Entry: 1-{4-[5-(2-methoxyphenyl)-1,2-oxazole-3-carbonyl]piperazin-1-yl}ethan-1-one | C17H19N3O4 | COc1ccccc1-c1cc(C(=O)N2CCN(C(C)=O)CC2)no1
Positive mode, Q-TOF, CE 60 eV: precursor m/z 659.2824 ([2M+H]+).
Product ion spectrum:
{"productMz": [113.071, 245.093, 288.135], "RelativeIntensity": [0.54, 0.32, 1.00]}
CCS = 247.8
